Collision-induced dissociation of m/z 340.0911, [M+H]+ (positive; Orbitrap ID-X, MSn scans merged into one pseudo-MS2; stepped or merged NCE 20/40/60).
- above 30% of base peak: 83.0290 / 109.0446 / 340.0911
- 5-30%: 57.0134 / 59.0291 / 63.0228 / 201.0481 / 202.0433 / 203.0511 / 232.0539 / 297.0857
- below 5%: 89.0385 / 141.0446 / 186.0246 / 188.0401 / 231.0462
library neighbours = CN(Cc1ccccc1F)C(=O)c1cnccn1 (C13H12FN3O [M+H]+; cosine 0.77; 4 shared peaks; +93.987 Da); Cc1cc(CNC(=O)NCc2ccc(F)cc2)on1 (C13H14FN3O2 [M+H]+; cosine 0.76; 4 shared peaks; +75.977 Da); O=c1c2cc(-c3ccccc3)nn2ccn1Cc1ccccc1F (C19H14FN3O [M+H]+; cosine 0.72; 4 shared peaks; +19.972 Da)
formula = C18H14FN3OS
fragments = 232.0539 C11H10N3OS+; 203.0511 C10H9N3S+; 202.0433 C10H8N3S+; 109.0446 C7H6F+; 89.0385 C7H5+
smiles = Cc1cc(C)c2c(n1)sc1c(=O)n(Cc3ccc(F)cc3)cnc12
